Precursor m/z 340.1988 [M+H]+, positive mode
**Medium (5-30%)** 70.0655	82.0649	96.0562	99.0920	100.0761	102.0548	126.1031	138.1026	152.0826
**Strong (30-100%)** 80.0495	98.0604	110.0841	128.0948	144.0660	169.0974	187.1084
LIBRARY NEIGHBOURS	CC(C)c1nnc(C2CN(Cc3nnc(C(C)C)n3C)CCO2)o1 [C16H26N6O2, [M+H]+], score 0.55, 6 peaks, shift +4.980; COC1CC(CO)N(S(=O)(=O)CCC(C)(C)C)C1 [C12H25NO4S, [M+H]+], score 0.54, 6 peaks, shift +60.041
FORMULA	C15H25N5O4
FRAGMENTS	187.1084 C8H15N2O3+, 144.0660 C6H10NO3+, 110.0841 C6H10N2+, 98.0604 C5H8NO+, 80.0495 C5H6N+
SMILES	CCCn1[nH]ccc1=NC(=O)CN1CC(O)C(N(C)CC(=O)O)C1
INSTRUMENT	Bruker timsTOF Pro 2
COLLISION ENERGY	40 eV
CCS	182.4
